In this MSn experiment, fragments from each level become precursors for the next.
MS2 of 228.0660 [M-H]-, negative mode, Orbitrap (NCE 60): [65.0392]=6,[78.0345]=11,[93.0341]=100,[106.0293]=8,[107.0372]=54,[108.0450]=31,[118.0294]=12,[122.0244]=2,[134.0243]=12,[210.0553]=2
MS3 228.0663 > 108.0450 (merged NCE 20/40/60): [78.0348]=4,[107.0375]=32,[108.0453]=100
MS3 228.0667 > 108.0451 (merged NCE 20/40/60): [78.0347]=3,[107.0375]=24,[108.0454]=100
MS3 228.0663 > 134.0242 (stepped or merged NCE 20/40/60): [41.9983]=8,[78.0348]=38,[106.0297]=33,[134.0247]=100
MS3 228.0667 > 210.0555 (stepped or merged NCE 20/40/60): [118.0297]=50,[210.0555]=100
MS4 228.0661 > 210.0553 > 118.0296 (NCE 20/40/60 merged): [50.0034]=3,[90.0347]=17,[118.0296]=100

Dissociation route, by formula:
C13H10NO3- -(C7H4O2)-> C6H6NO-
C13H10NO3- -(C7H4O2)-> C6H6NO-
C13H10NO3- -(C6H6O)-> C7H4NO2-
C13H10NO3- -(H2O)-> C13H8NO2- -(C6H4O)-> C7H4NO-
Q: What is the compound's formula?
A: C13H11NO3
Q: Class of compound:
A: Anilides
Q: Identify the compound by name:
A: osalmid
Q: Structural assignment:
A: O=C(Nc1ccc(O)cc1)c1ccccc1O
